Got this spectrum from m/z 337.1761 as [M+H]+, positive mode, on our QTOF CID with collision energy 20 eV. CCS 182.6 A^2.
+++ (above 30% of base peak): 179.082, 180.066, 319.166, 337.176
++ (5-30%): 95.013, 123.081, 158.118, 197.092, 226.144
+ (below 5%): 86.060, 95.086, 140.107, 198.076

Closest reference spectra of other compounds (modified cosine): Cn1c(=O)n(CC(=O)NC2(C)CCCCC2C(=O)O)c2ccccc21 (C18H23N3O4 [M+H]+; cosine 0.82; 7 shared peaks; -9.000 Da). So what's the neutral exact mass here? 336.1685. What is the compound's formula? C17H24N2O5. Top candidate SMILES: O=C(CCCNC(=O)c1ccco1)NC1CCCCCC1C(=O)O.
